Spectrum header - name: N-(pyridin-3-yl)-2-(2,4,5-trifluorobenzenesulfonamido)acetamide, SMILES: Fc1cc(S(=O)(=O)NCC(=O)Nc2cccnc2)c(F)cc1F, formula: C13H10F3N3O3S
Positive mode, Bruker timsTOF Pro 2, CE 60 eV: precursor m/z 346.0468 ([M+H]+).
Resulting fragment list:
78.035[8%] 79.042[3%][C5H5N+] 80.050[3%] 81.014[3%] 93.045[4%] 94.029[3%] 94.053[7%] 95.061[28%] 105.045[2%] 107.061[14%] 119.011[9%] 121.040[100%][C6H5N2O+] 131.011[18%][C6H2F3+] 147.006[11%] 159.017[5%] 194.973[4%][C6H2F3O2S+]
